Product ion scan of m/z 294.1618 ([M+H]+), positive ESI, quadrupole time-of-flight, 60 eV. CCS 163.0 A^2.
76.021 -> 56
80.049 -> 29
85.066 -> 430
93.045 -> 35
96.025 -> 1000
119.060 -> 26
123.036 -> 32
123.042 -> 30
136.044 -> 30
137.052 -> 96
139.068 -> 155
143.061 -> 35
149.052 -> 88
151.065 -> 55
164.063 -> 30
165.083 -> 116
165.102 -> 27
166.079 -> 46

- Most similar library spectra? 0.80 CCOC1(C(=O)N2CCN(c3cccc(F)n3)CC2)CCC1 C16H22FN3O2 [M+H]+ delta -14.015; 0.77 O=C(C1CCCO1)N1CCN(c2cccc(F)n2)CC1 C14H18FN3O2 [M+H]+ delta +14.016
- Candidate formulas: C17H24ClNO (-0.4 ppm), C15H20FN3O2 (+1.9 ppm), C12H24FN3O2S (-9.6 ppm); 14 CHNOPSFCl formulas within 10 ppm
- Which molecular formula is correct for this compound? C15H20FN3O2
- Main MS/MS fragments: 139.068 C7H8FN2+, 96.025 C5H3FN+, 85.066 C5H9O+
- Structure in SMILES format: COC1(C(=O)N2CCN(c3cccc(F)n3)CC2)CCC1
